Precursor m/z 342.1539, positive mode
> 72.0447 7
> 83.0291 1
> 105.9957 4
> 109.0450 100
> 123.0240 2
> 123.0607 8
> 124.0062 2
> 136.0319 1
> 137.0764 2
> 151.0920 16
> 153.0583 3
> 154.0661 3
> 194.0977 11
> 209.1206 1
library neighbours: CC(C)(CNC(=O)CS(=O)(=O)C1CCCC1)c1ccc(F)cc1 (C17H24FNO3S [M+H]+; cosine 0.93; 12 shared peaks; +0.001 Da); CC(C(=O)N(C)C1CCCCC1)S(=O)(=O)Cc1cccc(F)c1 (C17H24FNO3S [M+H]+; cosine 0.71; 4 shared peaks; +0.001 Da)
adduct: [M+H]+
formula: C17H24FNO3S
precursor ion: C17H25FNO3S+
fragments: 194.0977 C11H13FNO+; 151.0920 C10H12F+; 123.0607 C8H8F+; 109.0450 C7H6F+; 72.0447 C3H6NO+
rdbe: 6
smiles: CC(C)(CNC(=O)CS(=O)(=O)C1CCCC1)c1cccc(F)c1
instrument: Bruker timsTOF Pro 2
collision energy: 40 eV
ccs: 179.8
